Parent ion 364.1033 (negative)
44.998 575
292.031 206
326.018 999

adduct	[M+Cl]-
formula	C18H17F2N3O
precursor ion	C18H17ClF2N3O-
smiles	CC(C)n1nc(CNC(=O)c2ccc(F)c(F)c2)c2ccccc21
name	3,4-DIFLUORO-N-{[1-(PROPAN-2-YL)-1H-INDAZOL-3-YL]METHYL}BENZAMIDE
instrument	Orbitrap ID-X
collision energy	NCE 15
